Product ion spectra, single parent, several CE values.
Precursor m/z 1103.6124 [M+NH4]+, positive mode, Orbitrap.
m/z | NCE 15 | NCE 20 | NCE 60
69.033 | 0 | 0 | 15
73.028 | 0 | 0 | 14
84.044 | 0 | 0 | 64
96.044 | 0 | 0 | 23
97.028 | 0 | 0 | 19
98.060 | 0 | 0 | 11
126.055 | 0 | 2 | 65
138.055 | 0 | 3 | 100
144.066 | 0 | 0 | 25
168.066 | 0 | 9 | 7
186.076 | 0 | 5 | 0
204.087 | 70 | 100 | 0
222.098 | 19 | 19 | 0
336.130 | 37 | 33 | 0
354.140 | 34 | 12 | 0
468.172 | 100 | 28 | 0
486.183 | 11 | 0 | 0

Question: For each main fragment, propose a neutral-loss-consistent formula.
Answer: 486.183 C18H32NO14+; 468.172 C18H30NO13+; 204.087 C8H14NO5+; 98.060 C5H8NO+; 97.028 C5H5O2+; 96.044 C5H6NO+; 84.044 C4H6NO+; 73.028 C3H5O2+
Question: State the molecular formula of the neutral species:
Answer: C54H87NO21
Question: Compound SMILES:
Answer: CC(=O)NC1C(OC2CCC3(C)C(CCC4(C)C3CC=C3C5CC(C)(C)CCC5(C(=O)OC5OC(CO)C(O)C(O)C5O)CCC34C)C2(C)C)OC(COC2OCC(O)C(O)C2OC2OCC(O)C(O)C2O)C(O)C1O
